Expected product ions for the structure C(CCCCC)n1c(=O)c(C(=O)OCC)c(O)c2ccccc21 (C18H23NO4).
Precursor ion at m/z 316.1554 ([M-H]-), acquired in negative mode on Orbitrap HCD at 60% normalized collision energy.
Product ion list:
major [over 30%] | 160.040 186.019
moderate [5 to 30%] | 131.037 142.029 159.032 244.133
minor [up to 5%] | 113.024 144.045 186.055 217.050 220.133
